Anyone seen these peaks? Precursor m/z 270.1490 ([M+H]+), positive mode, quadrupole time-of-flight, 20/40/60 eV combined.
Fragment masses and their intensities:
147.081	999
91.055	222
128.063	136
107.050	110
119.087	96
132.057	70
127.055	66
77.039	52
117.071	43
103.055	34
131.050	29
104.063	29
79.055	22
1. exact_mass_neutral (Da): 269.1416
2. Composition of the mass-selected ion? C17H20NO2+
3. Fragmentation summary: 147.081 C10H11O+; 128.063 C10H8+; 91.055 C7H7+
4. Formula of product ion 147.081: C10H11O+
5. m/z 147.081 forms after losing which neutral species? C7H9NO
6. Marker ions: 107.050 = hydroxybenzyl; 91.055 = benzyl/tropylium; 77.039 = phenyl
7. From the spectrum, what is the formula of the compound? C17H19NO2
8. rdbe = 9
9. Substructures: alcohol; aniline nitrogen; benzene ring
10. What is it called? (3-{[2-(2,3-dihydro-1-benzofuran-5-yl)ethyl]amino}phenyl)methanol
11. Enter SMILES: OCc1cccc(NCCc2ccc3c(c2)CCO3)c1
